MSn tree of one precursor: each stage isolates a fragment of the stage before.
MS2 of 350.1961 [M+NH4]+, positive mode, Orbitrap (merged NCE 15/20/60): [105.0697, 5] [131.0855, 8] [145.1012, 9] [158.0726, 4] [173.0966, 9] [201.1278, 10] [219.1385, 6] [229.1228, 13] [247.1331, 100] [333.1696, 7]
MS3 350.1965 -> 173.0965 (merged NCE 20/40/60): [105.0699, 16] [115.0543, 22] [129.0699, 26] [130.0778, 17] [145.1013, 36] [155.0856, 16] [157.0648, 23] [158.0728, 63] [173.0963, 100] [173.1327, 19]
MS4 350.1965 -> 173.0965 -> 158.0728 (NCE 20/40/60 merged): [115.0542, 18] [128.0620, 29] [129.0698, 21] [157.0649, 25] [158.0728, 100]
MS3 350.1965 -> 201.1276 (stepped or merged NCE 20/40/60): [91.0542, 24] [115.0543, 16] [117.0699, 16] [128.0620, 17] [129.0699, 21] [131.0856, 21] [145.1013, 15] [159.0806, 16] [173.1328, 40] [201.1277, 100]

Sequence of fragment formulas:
C19H28NO5+ -(C7H15NO4)-> C12H13O+ -(CH3)-> C11H10O+
C19H28NO5+ -(C5H11NO4)-> C14H17O+
What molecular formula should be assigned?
C19H24O5
What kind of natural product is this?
Terpenoids / Sesquiterpenoids
Report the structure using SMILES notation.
C=C(C)C(=O)OC1C2C(CC(C)C3C=CC(=O)C31C)OC(=O)C2C
Name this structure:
Arnicolide D
